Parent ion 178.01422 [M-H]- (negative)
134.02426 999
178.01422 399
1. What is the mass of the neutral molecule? 179.0219
2. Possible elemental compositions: C6H7F2NOS (-0.8 ppm), C8H5NO4 (-2.0 ppm)
3. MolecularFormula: C8H5NO4
4. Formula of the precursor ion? C8H4NO4-
5. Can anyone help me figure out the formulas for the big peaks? 134.02426 C7H4NO2-
6. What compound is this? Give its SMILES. O=C(O)c1cccc2[nH]c(=O)oc12
7. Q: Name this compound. 2-oxo-2,3-dihydro-1,3-benzoxazole-7-carboxylic acid
8. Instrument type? Orbitrap ID-X
9. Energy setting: 20% (normalized)
